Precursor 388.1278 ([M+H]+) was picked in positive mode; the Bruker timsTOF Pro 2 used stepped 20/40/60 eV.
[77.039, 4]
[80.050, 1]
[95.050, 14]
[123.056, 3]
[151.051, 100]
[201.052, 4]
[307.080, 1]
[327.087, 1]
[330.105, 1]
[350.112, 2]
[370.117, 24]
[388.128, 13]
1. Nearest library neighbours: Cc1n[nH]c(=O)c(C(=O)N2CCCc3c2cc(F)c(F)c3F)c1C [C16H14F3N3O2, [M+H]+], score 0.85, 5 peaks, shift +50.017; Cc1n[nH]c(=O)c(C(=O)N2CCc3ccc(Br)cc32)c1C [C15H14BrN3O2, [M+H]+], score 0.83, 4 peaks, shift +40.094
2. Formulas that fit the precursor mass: C13H25NO10S (+1.6 ppm), C20H16F3N3O2 (+2.7 ppm), C12H20F3N5O4S (+4.4 ppm), C10H22F4N3O6P (+5.9 ppm); 129 CHNOPSFCl formulas within 10 ppm
3. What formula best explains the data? C20H16F3N3O2
4. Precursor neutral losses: H2O (water) to 370.117
5. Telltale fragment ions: 77.039 = phenyl
6. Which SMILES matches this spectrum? Cc1n[nH]c(=O)c(C(=O)Nc2ccc(-c3ccccc3)c(C(F)(F)F)c2)c1C
7. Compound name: 5,6-dimethyl-3-oxo-N-[2-(trifluoromethyl)-[1,1'-biphenyl]-4-yl]-2,3-dihydropyridazine-4-carboxamide
